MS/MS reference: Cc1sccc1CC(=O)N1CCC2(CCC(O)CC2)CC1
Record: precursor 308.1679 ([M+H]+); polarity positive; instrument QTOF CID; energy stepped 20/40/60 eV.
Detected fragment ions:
**TALL (over 30%)** 170.1543 308.1692
**MEDIUM (5 to 30%)** 77.0391 79.0547 93.0704 111.0267
**SHORT (up to 5%)** 91.0546 107.0860
Ion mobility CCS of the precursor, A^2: 177.7
